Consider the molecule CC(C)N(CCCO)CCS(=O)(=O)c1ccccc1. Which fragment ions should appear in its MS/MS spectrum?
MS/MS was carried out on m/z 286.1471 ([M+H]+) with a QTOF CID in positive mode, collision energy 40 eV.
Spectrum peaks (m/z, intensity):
#mass, norm. int., assignment
77.0390, 24, C6H5+
78.9854, 22, CH3O2S+
84.0813, 43, C5H10N+
86.0970, 52, C5H12N+
88.0760, 11, C4H10NO+
91.0547, 9, 
102.0920, 100, C5H12NO+
125.0062, 8, C6H5OS+
130.1237, 20, C7H16NO+
141.0017, 30, C6H5O2S+
157.0330, 84, C7H9O2S+
169.0322, 9, C8H9O2S+
186.0590, 9, C8H12NO2S+
198.0594, 79, C9H12NO2S+
226.0907, 34, C11H16NO2S+
244.1010, 44, C11H18NO3S+
CCS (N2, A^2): 161.9
